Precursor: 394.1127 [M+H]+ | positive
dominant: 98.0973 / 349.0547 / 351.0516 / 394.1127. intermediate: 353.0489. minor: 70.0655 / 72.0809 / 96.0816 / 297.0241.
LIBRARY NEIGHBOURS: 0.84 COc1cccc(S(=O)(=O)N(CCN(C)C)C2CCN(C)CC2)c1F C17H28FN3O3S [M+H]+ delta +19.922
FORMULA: C16H25Cl2N3O2S
SMILES: CN(C)CCN(C1CCN(C)CC1)S(=O)(=O)c1ccc(Cl)c(Cl)c1
INSTRUMENT: Bruker timsTOF Pro 2
COLLISION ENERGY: 20 eV
CCS: 190.0
